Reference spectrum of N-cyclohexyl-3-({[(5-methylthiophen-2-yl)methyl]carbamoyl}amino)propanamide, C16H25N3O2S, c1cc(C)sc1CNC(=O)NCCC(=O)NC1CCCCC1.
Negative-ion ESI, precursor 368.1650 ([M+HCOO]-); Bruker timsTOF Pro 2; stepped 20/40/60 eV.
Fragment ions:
high, >30% | 152.1076 / 169.0442 / 169.1341 / 322.1591
mid, 5-30% | 126.0387 / 140.1082
low, <5% | 323.1578 / 368.1657
Ion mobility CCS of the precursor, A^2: 190.6
